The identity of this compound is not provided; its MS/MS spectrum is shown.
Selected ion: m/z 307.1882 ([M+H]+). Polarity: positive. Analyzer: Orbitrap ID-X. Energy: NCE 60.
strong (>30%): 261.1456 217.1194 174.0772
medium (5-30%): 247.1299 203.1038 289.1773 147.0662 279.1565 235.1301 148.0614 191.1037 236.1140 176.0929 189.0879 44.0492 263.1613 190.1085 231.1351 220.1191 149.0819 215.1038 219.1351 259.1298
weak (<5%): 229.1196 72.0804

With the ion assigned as [M+H]+, the free molecule has mass 307.1882 - 1.0073 = 306.1809.
9 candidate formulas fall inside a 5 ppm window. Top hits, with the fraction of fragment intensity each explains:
C16H25F3O2 +0.8 ppm, 65%
C14H22N6O2 +1.6 ppm, 96%
C14H30N2OS2 +3.2 ppm, 49%
The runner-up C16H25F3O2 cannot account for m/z 174.0772, which C14H22N6O2 explains as C8H8N5+.
The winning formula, C14H22N6O2, shows a +1.6 ppm deviation and RDBE 7.
Consistent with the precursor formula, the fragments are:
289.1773 C14H21N6O+, loss of water (H2O)
279.1565 C12H19N6O2+, loss of ethylene (C2H4)
261.1456 C12H17N6O+, loss of C2H6O
247.1299 C11H15N6O+, loss of C3H8O
235.1301 C10H15N6O+, loss of C4H8O
217.1194 C10H13N6+, loss of C4H10O2
203.1038 C9H11N6+, loss of C5H12O2
174.0772 C8H8N5+, loss of C6H15NO2
148.0614 C6H6N5+, loss of C8H17NO2
Pieces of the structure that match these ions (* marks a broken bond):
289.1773 *CCN(CC)c1nc(N2CCOCC2)c2cnn(C)c2n1
279.1565 *N(CCO)c1nc(N2CCOCC2)c2cnn(C)c2n1
261.1456 *N(CC)c1nc(N2CCOCC2)c2cnn(C)c2n1
235.1301 *N(*)c1nc(N(CC)CCO)nc2c1cnn2C
Candidate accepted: CCN(CCO)c1nc(N2CCOCC2)c2cnn(C)c2n1, C14H22N6O2.
